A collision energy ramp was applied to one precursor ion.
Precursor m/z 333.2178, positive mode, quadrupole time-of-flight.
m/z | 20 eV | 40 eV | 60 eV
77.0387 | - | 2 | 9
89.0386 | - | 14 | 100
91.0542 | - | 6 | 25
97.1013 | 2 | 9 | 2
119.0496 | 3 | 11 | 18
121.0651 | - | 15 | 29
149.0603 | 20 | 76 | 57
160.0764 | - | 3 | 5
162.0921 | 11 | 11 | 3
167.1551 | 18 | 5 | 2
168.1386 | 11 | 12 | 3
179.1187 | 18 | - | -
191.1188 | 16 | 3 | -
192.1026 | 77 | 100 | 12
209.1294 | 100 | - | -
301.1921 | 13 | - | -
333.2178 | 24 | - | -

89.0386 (C7H5+) becomes the base peak at high energy, while 209.1294 (C11H17N2O2+) holds that role at low energy.
Which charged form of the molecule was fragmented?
[M+H]+
Determine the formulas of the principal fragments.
301.1921 C18H25N2O2+; 209.1294 C11H17N2O2+; 192.1026 C11H14NO2+; 191.1188 C11H15N2O+; 179.1187 C10H15N2O+; 168.1386 C10H18NO+; 167.1551 C10H19N2+; 162.0921 C10H12NO+
Proposed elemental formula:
C19H28N2O3
Top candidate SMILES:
c1c(COC)cccc1C(=O)NCCNC(=O)CC1CCCCC1
